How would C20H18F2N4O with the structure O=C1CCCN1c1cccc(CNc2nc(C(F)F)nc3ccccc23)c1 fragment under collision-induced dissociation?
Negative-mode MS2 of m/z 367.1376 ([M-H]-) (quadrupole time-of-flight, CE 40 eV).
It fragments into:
strong (>30%): 142.042 367.138
medium (5-30%): 159.037 192.038 320.121 327.126
weak (<5%): 179.043 300.114
CCS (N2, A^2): 188.8
